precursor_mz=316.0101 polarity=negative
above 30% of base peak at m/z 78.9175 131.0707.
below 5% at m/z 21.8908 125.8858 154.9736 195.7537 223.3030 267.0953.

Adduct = [M-H]-
Formula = C11H13BrFN3O2
Fragments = 131.0707 C4H9N3O2-, 78.9175 Br-
Smiles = CNC(=O)NC(=O)CNc1cc(Br)c(F)cc1C
Name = 1-{2-[(5-bromo-4-fluoro-2-methylphenyl)amino]acetyl}-3-methylurea
Instrument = Bruker timsTOF Pro 2
Collision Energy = 60 eV
Ccs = 172.7
